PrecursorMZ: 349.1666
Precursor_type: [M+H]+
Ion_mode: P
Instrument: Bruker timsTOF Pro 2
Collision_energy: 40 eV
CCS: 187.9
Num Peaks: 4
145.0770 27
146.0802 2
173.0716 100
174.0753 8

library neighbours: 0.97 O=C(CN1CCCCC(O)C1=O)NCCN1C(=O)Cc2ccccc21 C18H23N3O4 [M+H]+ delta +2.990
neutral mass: 348.1586
candidate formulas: C13H20N10S (0.0 ppm), C11H22FN8O2P (+1.7 ppm), C20H20N4O2 (+2.0 ppm), C13H27ClF2N2O4 (-9.8 ppm); 63 CHNOPSFCl formulas within 10 ppm
formula: C20H20N4O2
fragments: 173.0716 C10H9N2O+, 145.0770 C9H9N2+
smiles: Cc1nc2cc(C(=O)Nc3ccccc3N3CCCC3=O)ccc2n1C
